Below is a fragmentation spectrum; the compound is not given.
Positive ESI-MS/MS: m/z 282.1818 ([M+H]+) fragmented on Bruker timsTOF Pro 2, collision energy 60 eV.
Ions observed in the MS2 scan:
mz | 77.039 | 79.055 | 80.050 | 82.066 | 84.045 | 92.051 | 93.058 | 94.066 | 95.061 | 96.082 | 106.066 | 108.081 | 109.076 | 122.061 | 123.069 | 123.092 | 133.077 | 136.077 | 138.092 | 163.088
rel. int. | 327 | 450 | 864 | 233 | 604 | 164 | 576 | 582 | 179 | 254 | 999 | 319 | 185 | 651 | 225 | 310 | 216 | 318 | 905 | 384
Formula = C14H23N3O3
Groups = methoxy; tertiary amine; piperidine
Smiles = COC(CN1CCC(c2noc(C3CC3)n2)CC1)OC
